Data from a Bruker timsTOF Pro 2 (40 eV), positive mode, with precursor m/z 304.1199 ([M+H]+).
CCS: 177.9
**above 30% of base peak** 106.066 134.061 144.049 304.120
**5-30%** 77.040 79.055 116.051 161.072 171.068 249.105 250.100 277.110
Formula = C17H13N5O
Name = 6-methyl-4-[4-(1H-1,2,4-triazol-1-yl)phenoxy]quinazoline
Smiles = Cc1ccc2ncnc(Oc3ccc(-n4cncn4)cc3)c2c1
